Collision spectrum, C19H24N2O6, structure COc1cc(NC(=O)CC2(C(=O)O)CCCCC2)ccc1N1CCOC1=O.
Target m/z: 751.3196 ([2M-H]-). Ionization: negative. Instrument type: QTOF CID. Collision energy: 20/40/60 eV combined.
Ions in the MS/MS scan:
big peaks (30-100%):
375.157 [C19H23N2O6-]
mid-size peaks (5-30%):
167.071 [C9H11O3-]	207.078 [C10H11N2O3-]	357.146 [C19H21N2O5-]
small peaks (0-5%):
331.166 [C18H23N2O4-]
Collision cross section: 265.1
